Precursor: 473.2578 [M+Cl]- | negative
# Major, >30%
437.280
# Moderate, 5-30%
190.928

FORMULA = C27H38N2O3
FRAGMENTS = 437.280 C27H37N2O3-
SMILES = CCCC(N(NC(=O)c1cccc(OC)c1CC)C(=O)c1cc(C)cc(C)c1)C(C)(C)C
NAME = Veledimex
INSTRUMENT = Orbitrap ID-X
COLLISION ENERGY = NCE 15%
